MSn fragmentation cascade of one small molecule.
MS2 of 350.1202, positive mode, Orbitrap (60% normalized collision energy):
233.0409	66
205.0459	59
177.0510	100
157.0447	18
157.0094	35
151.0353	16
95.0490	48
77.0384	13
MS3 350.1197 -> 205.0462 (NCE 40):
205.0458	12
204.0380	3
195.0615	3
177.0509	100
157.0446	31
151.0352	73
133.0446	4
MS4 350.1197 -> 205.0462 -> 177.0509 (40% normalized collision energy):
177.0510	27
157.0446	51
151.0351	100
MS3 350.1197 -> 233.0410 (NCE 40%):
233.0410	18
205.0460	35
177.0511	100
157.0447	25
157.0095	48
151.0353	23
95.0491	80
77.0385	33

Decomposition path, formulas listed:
C18H18F2NO4+ -(C6H11NO3)-> C12H7F2O+ -(CO)-> C11H7F2+
C18H18F2NO4+ -(C5H11NO2)-> C13H7F2O2+
1. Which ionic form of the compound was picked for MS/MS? [M+H]+
2. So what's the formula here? C18H17F2NO4
3. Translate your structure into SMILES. O=C(c1cc(F)c(Oc2ccccc2)c(F)c1)N1CC(O)CC1CO
